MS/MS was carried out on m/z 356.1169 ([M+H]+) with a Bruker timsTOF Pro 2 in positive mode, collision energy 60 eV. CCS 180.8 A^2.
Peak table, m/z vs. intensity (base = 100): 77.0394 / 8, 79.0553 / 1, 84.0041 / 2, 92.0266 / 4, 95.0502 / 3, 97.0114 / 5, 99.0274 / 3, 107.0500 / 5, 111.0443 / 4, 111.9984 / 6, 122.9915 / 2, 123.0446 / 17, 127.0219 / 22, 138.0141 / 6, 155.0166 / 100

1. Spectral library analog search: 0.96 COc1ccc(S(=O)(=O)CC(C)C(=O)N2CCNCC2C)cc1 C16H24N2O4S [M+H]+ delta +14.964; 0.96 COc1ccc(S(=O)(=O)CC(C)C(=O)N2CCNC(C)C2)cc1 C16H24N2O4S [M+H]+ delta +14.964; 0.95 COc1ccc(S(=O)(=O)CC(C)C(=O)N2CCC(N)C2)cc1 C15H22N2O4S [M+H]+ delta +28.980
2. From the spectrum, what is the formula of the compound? C16H21NO6S
3. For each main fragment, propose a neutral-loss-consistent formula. 155.0166 C7H7O2S+; 138.0141 C7H6OS+; 127.0219 C6H7OS+; 111.9984 C5H4OS+; 107.0500 C7H7O+; 97.0114 C5H5S+; 92.0266 C6H4O+; 77.0394 C6H5+
4. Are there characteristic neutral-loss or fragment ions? 77.0394 = phenyl
5. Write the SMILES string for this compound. COc1ccc(S(=O)(=O)CC(C)C(=O)N2CCCC2C(=O)O)cc1
